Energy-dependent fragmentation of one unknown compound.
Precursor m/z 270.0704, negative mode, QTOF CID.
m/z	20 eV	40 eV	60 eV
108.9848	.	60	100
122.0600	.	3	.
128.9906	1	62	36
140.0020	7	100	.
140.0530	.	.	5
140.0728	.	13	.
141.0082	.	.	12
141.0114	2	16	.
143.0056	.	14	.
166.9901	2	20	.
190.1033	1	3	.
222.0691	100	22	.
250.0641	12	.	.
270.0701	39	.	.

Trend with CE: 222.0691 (C12H13ClNO-) dominant early, 108.9848 (C6H2Cl-) dominant late.
adduct	[M-H]-
fragments	250.0641 C13H13ClNO2-; 222.0691 C12H13ClNO-; 140.0728 C7H10NO2-; 128.9906 C6H3ClF-; 108.9848 C6H2Cl-
formula	C13H15ClFNO2
smiles	O=C(O)C1CCCCN1Cc1ccc(Cl)cc1F
